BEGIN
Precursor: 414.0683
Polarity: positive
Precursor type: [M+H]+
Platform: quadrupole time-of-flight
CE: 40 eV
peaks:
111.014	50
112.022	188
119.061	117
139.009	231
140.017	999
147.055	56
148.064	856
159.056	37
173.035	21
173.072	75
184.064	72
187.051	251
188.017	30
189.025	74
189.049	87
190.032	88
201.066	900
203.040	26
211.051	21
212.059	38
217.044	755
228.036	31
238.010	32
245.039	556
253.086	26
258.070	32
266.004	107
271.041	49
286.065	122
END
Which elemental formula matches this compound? C20H16ClN3O3S
SMILES: O=C(c1sc(COc2ccc(Cl)cc2)nc1C)N1CC(=O)Nc2ccccc21
Identify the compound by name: 4-{2-[(4-chlorophenoxy)methyl]-4-methyl-1,3-thiazole-5-carbonyl}-1,2,3,4-tetrahydroquinoxalin-2-one
